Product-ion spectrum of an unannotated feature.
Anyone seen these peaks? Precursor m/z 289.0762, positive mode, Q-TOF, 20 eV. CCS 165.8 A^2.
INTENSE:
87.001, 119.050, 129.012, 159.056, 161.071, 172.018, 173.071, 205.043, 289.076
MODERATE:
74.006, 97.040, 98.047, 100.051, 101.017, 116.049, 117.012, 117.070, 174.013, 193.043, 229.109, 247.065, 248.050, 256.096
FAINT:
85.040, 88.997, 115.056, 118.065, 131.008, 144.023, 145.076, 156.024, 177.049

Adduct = [M+H]+
Formula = C13H12N4O2S
Groups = thioether, benzene ring
Smiles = Cc1nnc(CSc2nnc(-c3ccccc3C)o2)o1
